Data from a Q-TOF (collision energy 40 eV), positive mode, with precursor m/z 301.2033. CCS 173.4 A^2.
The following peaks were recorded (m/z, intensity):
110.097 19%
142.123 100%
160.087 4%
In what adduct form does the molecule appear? [M+H]+. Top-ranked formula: C17H24N4O. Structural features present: methoxy; tertiary amine; benzene ring; piperidine. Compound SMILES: COCC1CCCN(Cc2nnc(-c3ccccc3)n2C)C1.
